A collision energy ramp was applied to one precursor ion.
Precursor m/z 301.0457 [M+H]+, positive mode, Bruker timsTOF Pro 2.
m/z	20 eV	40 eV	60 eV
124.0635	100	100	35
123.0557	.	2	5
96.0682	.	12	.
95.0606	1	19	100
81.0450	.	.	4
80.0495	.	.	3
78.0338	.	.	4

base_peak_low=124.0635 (C6H8N2O+); base_peak_high=95.0606 (C5H7N2+)
1. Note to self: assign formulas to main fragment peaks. 124.0635 C6H8N2O+, 96.0682 C5H8N2+, 95.0606 C5H7N2+
2. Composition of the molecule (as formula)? C12H10F2N2O3S
3. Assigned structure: Cc1ccc(NS(=O)(=O)c2c(F)cccc2F)c(O)n1
